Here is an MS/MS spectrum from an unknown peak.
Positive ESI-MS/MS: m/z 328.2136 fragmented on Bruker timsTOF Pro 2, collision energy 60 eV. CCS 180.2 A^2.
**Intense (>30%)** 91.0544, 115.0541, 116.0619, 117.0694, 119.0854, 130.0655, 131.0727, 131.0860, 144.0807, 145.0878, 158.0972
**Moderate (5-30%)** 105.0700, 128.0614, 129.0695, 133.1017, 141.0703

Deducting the [M+H]+ adduct from the precursor gives 328.2136 - 1.0073 = 327.2063 Da.
Formula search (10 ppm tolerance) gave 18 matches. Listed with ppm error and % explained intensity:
C18H25N5O +1.3 ppm, 100%
C15H26FN5O2 -2.2 ppm, 70%
C16H30N3O2P -3.8 ppm, 65%
C15H29N5OS -9.0 ppm, 65%
C18H30FNOS +9.5 ppm, 67%
Fragment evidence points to C18H25N5O; deviation +1.3 ppm, 9 rings plus double bonds.
Sub-formulas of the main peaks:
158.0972 C11H12N+, loss of C7H14N4O
145.0878 C10H11N+, loss of C8H15N4O
144.0807 C10H10N+, loss of C8H16N4O
131.0860 C10H11+, loss of C8H15N5O
131.0727 C9H9N+, loss of C9H17N4O
119.0854 C9H11+, loss of C9H15N5O
117.0694 C9H9+, loss of C9H17N5O
116.0619 C9H8+, loss of C9H18N5O
91.0544 C7H7+, loss of C11H19N5O; benzyl/tropylium
Bond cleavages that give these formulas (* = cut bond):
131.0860 *CC(*)c1cc(C)ccc1C
119.0854 *C(*)c1cc(C)ccc1C
117.0694 *C(*)c1cc(C)ccc1C
116.0619 *C(*)c1cc(C)ccc1C
This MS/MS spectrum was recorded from Cc1ccc(C)c(C2CN(Cc3nnnn3C3CC3)C(C)CO2)c1, which has the formula C18H25N5O.
Stereo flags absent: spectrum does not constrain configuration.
